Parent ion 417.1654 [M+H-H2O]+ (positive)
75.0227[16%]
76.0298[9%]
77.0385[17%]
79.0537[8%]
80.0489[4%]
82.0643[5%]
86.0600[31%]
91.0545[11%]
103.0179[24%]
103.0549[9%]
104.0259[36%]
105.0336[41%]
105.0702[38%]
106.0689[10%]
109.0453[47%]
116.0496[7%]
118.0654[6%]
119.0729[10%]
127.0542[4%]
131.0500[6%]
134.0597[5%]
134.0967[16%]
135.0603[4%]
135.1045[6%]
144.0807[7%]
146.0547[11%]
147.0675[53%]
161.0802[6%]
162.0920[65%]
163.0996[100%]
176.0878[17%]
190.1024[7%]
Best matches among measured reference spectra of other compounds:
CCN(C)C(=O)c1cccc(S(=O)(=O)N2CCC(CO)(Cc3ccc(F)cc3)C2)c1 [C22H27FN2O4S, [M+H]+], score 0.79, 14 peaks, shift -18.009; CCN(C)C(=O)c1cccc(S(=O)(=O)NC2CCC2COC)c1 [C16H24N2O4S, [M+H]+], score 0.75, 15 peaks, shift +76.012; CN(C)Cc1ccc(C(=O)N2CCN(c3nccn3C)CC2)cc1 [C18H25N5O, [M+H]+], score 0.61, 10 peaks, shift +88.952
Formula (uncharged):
C22H27FN2O4S
Any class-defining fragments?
109.0453 = fluorobenzyl; 105.0336 = benzoyl; 77.0385 = phenyl
Molecular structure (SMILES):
C1CC(O)(Cc2ccccc2F)CCN1S(=O)(=O)c1cccc(C(=O)N(C)CC)c1
Instrument:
Bruker timsTOF Pro 2
Energy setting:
60 eV
CCS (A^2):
191.5
